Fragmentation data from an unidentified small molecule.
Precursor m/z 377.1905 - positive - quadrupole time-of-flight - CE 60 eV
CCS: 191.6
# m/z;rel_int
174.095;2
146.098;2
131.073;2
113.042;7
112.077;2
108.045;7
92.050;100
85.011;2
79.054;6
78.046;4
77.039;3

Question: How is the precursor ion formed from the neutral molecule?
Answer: [M+H]+
Question: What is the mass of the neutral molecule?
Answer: 376.1821
Question: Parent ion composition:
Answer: C20H29N2O3S+
Question: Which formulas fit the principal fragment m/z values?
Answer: 108.045 C6H6NO+; 92.050 C6H6N+; 79.054 C6H7+; 78.046 C6H6+
Question: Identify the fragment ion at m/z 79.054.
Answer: C6H7+
Question: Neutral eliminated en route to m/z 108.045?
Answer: C14H23NO2S
Question: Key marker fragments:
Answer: 77.039 = phenyl
Question: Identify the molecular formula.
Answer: C20H28N2O3S
Question: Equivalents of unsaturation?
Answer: 8
Question: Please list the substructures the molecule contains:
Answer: amide; benzene ring; morpholine
Question: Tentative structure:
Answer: C1CS(=O)(=Nc2ccccc2)CCC12CN(C(=O)CCC(=C)C)CCO2
